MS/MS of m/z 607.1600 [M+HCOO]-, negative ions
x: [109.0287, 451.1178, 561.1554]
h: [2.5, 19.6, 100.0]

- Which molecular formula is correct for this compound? C34H26O8
- What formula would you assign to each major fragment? 561.1554 C34H25O8-; 451.1178 C28H19O6-
- Into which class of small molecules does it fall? Phenylpropanoids and polyketides > 2-arylbenzofuran flavonoids
- Classification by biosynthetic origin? Shikimates and Phenylpropanoids; Isoflavonoids; 2-arylbenzofurans
- What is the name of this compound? Albanol A
- Enter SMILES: CC1=CC2c3c(O)cc(-c4cc5ccc(O)cc5o4)cc3OC3(c4ccc(O)cc4O)Oc4cc(O)ccc4C(C1)C23
- What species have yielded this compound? Morus alba, Morus lhou, Sorocea bonplandii, Sorocea hilarii, among others
- Instrument: Orbitrap ID-X
- CE: NCE 15%
